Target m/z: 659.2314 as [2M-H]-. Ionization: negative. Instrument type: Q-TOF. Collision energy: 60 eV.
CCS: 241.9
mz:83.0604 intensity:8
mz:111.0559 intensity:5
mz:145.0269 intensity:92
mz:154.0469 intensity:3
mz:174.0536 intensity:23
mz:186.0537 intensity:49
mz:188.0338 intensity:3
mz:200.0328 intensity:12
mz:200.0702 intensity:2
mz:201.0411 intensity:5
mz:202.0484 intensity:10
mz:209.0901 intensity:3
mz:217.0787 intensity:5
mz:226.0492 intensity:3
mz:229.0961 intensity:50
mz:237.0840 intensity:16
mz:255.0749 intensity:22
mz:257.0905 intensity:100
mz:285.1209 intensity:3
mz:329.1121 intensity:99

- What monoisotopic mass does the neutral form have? 330.1191
- Suggest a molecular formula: C15H17F3N2O3
- Annotated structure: O=C(O)CCN1CCN(C(=O)c2ccc(C(F)(F)F)cc2)CC1
- Structure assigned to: 3-{4-[4-(trifluoromethyl)benzoyl]piperazin-1-yl}propanoic acid
